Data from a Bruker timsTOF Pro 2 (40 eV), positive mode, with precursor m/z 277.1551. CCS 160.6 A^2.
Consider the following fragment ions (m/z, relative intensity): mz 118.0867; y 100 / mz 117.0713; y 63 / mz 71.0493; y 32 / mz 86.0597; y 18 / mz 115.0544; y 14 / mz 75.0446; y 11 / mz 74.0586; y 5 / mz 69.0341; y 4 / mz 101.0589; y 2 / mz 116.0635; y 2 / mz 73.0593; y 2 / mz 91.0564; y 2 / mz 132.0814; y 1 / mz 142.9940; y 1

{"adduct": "[M+H]+", "candidate_formulas": "C15H20N2O3 (+1.6 ppm), C14H25ClO3 (-5.1 ppm), C8H17FN8O2 (+7.1 ppm); 13 CHNOPSFCl formulas within 10 ppm", "formula": "C15H20N2O3", "rdbe": "7", "smiles": "COC1COCC1NC(=O)NC1Cc2ccccc2C1"}
